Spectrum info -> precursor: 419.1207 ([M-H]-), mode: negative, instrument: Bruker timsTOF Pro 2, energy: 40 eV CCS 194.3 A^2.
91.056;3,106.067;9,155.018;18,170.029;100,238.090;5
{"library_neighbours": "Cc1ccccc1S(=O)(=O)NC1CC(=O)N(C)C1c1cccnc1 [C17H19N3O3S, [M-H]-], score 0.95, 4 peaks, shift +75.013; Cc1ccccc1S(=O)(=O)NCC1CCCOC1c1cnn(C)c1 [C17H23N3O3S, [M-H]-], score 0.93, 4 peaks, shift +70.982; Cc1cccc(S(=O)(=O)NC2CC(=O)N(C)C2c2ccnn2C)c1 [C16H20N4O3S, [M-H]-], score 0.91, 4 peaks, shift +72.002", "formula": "C21H25ClN2O3S", "fragments": "238.090 C12H16NO2S-; 170.029 C7H8NO2S-; 155.018 C7H7O2S-; 106.067 C7H8N-", "smiles": "Cc1ccc(S(=O)(=O)N2CCC(C(=O)NC(C)c3ccc(Cl)cc3)CC2)cc1"}
